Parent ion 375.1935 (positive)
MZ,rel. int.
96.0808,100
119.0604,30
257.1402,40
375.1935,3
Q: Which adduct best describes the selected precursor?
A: [M+H]+
Q: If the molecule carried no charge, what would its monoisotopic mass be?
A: 374.1855
Q: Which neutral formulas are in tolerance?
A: C21H22N6O (+1.9 ppm), C13H23F5N6O (+2.3 ppm), C15H29F3N2O3S (+3.0 ppm), C20H32ClFOS (+4.2 ppm); 40 CHNOPSFCl formulas within 5 ppm
Q: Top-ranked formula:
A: C21H22N6O
Q: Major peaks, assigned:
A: 257.1402 C14H17N4O+, 119.0604 C7H7N2+, 96.0808 C6H10N+
Q: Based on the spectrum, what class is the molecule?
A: Benzene and substituted derivatives / N-phenylureas
Q: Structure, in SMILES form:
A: CN1CCC(NC(=O)Nc2ccc(C#N)cc2)CC1c1nc2ccccc2[nH]1
Q: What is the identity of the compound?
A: Glasdegib
Q: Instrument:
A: Orbitrap ID-X
Q: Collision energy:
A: NCE 20%
